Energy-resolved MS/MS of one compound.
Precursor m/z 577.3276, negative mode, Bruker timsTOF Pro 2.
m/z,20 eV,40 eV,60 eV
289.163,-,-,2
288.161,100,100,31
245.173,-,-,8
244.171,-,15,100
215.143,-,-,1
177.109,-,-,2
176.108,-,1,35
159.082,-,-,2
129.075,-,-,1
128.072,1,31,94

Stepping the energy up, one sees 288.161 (C17H22NO3-) lose its lead to 244.171 (C16H22NO-).
What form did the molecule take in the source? [2M-H]-. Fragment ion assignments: 288.161 C17H22NO3-; 244.171 C16H22NO-; 176.108 C11H14NO-; 128.072 C6H10NO2-. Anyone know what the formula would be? C17H23NO3. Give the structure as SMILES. Cc1cc(C)cc(CCC(=O)N2CCCC(C(=O)O)C2)c1.
